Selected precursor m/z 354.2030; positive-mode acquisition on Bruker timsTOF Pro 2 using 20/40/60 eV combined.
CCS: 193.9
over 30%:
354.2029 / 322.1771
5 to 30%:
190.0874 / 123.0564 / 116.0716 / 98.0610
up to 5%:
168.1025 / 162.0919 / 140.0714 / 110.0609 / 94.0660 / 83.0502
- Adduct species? [M+Na]+
- What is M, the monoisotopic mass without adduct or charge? 331.2147
- Ion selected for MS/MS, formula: C20H29NNaO3+
- What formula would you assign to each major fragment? 322.1771 C19H25NNaO2+; 190.0874 C11H12NO2+; 168.1025 C9H14NO2+; 162.0919 C10H12NO+; 116.0716 C5H10NO2+; 98.0610 C5H8NO+; 83.0502 C5H7O+
- Identify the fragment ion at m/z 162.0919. C10H12NO+
- What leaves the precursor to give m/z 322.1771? CH4O
- Molecular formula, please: C20H29NO3
- Calc. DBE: 7
- Anyone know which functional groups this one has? amide; benzene ring
- Propose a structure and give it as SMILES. CCCC1c2ccccc2CCN1C(=O)CCOC1CCOCC1
- What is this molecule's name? 3-(oxan-4-yloxy)-1-(1-propyl-1,2,3,4-tetrahydroisoquinolin-2-yl)propan-1-one
